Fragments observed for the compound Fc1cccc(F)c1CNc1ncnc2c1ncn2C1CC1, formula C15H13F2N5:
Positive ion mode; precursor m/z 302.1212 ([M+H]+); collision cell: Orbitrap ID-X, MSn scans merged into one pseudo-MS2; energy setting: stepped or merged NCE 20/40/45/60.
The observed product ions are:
# Big peaks
127.0352 [C7H5F2+] 302.1210 [C15H14F2N5+]
# Mid-size peaks
57.0135 81.0134 101.0197 107.0291 [C7H4F+]
# Small peaks
51.0041 63.0229 75.0040 77.0197 95.0491
